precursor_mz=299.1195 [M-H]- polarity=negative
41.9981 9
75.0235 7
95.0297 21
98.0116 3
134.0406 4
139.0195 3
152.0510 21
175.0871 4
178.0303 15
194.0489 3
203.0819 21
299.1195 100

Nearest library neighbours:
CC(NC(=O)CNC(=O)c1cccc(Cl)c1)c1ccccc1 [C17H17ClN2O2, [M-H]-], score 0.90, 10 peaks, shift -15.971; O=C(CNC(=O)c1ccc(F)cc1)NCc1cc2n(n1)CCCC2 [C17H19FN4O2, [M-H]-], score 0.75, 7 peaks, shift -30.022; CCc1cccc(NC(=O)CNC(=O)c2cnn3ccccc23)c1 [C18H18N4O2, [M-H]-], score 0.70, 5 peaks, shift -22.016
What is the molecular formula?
C17H17FN2O2
Compound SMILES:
CC(NC(=O)CNC(=O)c1cccc(F)c1)c1ccccc1
MS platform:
Orbitrap ID-X
Collision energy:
merged NCE 20/30/60
